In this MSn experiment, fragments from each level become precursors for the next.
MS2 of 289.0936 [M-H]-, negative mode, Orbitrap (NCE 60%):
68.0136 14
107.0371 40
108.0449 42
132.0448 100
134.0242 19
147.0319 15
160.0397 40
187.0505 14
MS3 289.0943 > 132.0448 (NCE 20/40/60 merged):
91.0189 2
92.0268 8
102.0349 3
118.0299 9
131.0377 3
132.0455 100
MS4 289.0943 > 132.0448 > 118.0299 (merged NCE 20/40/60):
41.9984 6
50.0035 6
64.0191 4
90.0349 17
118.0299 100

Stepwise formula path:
C13H13N4O4- -(C5H7N3O3)-> C8H6NO- -(CH2)-> C7H4NO-
Neutral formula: C13H14N4O4. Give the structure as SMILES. c1ccc(NC(=O)c2cn(CC(=O)O)nn2)c(OCC)c1.
